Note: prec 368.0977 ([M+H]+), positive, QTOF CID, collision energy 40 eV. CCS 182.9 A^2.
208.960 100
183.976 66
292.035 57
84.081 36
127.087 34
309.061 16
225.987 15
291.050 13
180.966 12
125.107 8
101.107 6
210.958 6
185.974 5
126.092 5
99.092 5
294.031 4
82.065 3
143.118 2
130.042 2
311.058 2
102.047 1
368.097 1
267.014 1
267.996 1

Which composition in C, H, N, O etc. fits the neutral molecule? C16H22BrN3O2
What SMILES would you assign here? CC(=O)NC(CC(=O)N1CCCC1CN)c1ccc(Br)cc1
